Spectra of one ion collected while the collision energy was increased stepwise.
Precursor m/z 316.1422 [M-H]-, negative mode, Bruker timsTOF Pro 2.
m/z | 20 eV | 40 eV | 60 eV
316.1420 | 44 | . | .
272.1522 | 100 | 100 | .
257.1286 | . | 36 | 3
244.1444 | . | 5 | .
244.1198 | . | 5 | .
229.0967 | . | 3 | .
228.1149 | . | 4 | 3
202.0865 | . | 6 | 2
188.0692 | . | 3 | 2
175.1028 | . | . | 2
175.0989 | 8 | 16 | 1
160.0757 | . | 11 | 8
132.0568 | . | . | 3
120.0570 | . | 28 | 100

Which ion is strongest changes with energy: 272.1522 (C14H18N5O-) at the low end, 120.0570 (C6H6N3-) at the high end.
1. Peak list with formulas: 272.1522 C14H18N5O-, 175.0989 C9H11N4-, 120.0570 C6H6N3-
2. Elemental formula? C15H19N5O3
3. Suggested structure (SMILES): Cc1nn(C)c(C)c1-c1cc(C(=O)N2CCCC2C(=O)O)[nH]n1
